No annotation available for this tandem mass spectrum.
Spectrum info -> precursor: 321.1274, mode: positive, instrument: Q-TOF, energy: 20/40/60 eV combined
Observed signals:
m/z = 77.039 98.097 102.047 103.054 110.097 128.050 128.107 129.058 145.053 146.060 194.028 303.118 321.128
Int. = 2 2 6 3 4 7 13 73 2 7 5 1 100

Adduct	[M+H]+
Precursor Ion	C16H21N2O3S+
Formula	C16H20N2O3S
Smiles	O=S(=O)(c1cccc2ncccc12)N1CCCCC(CO)C1
